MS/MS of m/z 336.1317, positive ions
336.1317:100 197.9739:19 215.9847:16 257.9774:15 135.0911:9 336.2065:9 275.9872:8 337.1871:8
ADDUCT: [M+Na]+
NEUTRAL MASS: 313.1426
CANDIDATE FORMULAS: C17H19N3O3 (-0.5 ppm), C8H21FN7O3P (-0.9 ppm), C11H25Cl2N5O (-3.6 ppm); 17 CHNOPSFCl formulas within 5 ppm
FORMULA: C17H19N3O3
FRAGMENTS: 135.0911 C8H11N2+
SMILES: COc1ccccc1C(=O)NCCCNC(=O)c1ccccn1
INSTRUMENT: Orbitrap ID-X
COLLISION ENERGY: 20% (normalized)
